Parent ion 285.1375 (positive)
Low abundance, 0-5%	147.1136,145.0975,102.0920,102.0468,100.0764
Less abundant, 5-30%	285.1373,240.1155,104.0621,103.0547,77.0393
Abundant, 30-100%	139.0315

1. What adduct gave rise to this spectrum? [M+H]+
2. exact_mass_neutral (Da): 284.1292
3. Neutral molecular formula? C14H21ClN2O2
4. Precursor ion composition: C14H22ClN2O2+
5. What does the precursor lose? CH3NO (formamide (or NH3 + CO)) to 240.1155
6. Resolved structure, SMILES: COCCN(Cc1ccc(C)c(Cl)c1)C(C)C(N)=O
7. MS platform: Bruker timsTOF Pro 2
8. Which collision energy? 20/40/60 eV combined
